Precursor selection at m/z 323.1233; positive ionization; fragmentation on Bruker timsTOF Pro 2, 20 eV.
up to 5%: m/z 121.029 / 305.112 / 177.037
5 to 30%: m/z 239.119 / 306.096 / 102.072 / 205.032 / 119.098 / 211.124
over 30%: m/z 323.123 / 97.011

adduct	[M+H]+
neutral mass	322.1151
precursor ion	C16H20FN2O2S+
fragments	306.096 C16H17FNO2S+, 239.119 C12H16FN2O2+, 211.124 C11H16FN2O+, 121.029 C7H5O2+, 119.098 C5H12FN2+, 102.072 C5H9FN+, 97.011 C5H5S+
neutral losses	H3N (ammonia) to 306.096
formula	C16H19FN2O2S
rdbe	8
groups	amide, tertiary amine, pyrrolidine, furan, thiophene
smiles	O=C(Cc1ccoc1)NCC1CC(F)CN1Cc1cccs1
name	N-{[(2S,4S)-4-fluoro-1-[(thiophen-2-yl)methyl]pyrrolidin-2-yl]methyl}-2-(furan-3-yl)acetamide
